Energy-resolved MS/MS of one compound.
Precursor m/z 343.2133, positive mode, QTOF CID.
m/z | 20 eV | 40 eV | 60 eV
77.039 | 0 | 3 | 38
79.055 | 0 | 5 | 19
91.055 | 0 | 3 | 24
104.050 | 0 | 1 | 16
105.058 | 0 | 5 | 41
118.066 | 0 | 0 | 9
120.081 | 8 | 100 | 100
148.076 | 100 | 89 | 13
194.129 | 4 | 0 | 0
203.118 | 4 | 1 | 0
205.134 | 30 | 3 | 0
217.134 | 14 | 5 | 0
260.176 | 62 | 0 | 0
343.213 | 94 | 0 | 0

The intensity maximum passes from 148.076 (C9H10NO+) at low energy to 120.081 (C8H10N+) at high energy.
Anyone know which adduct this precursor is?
[M+H]+
For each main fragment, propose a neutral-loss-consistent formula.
260.176 C15H22N3O+, 217.134 C13H17N2O+, 205.134 C12H17N2O+, 148.076 C9H10NO+, 120.081 C8H10N+, 105.058 C7H7N+, 104.050 C7H6N+, 91.055 C7H7+
Determine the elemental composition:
C19H26N4O2
Structural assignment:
Cc1cc(CN2CCCN(C(=O)c3cccc(N(C)C)c3)CC2)no1
